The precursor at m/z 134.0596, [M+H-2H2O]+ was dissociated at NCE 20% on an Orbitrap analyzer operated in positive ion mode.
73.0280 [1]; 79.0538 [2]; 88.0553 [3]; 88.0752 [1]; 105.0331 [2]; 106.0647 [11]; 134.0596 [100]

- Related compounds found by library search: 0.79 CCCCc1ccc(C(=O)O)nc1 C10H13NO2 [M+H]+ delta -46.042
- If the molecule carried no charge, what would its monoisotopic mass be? 169.0739
- Which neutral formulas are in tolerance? C6H13F2NS (-1.3 ppm), C8H11NO3 (-2.6 ppm)
- Based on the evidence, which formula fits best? C8H11NO3
- The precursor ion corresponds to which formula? C8H8NO+
- Formula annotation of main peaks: 106.0647 C7H8N+
- Enter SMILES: CCCc1nc(C)c(C(=O)O)o1
- Best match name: 4-methyl-2-propyl-1,3-oxazole-5-carboxylic acid
